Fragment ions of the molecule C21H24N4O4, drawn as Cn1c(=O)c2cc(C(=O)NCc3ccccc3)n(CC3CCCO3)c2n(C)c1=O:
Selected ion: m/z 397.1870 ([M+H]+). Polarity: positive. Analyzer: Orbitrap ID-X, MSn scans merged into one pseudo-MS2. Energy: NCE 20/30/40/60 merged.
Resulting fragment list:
43.018:213[C2H3O+] 67.054:55[C5H7+] 85.065:68[C5H9O+] 91.054:75[C7H7+] 95.013:48 95.060:62 180.077:181[C8H10N3O2+] 207.113:97 224.067:45 264.134:999[C13H18N3O3+] 290.114:96[C14H16N3O4+] 397.187:107[C21H25N4O4+]
